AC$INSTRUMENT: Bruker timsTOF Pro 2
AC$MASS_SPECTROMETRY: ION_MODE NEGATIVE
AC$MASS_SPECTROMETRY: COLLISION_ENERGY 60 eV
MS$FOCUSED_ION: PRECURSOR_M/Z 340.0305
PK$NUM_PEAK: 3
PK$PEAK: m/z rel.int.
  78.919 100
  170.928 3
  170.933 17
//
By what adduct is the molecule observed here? [M-H]-. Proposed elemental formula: C13H16BrN3O3. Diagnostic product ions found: 78.919 = bromide. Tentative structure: CN1CCN(C(=O)c2c[nH]c(=O)c(Br)c2)C(C)(C)C1=O.
